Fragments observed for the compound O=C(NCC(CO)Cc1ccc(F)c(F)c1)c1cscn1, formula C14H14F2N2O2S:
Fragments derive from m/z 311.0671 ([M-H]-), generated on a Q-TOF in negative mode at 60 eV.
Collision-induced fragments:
strong, over 30%: 113.0209 [C6H3F2-]	134.0253. medium, 5 to 30%: 78.0358	83.9917 [C3H2NS-]	83.9947	106.0303. weak, up to 5%: 119.0520.
